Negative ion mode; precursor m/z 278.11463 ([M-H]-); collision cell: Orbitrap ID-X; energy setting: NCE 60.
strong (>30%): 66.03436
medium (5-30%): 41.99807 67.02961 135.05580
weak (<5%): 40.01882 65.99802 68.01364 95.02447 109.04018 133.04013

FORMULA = C13H17N3O4
FRAGMENTS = 135.05580 C7H7N2O-; 67.02961 C3H3N2-; 66.03436 C4H4N-; 41.99807 CNO-
SMILES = O=C(NCC1COCCO1)c1cc(=O)[nH]c(C2CC2)n1
